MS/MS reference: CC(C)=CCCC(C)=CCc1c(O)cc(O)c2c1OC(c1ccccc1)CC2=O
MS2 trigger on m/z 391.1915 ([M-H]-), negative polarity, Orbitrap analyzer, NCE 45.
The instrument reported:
68.9980 17
139.0034 19
163.0034 14
164.0113 18
176.0111 17
189.0555 25
190.0630 57
201.1279 17
203.0345 22
217.0495 15
218.0578 75
267.0649 100
279.0654 25
287.1277 33
307.0959 14
391.1902 68
